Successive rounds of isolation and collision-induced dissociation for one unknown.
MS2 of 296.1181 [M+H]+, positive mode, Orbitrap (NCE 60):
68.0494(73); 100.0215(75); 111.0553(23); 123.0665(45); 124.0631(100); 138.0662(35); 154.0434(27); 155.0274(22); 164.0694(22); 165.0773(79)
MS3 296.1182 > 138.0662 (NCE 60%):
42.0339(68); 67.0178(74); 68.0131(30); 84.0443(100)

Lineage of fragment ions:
C12H18N5O2S+ -(C6H10N2OS)-> C6H8N3O+
1. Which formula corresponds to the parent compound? C12H17N5O2S
2. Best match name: 2-({[3-(2-methoxypropan-2-yl)-1,2,4-thiadiazol-5-yl]amino}methyl)-6-methyl-3,4-dihydropyrimidin-4-one
3. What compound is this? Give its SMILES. COC(C)(C)c1nsc(NCc2nc(C)cc(=O)[nH]2)n1
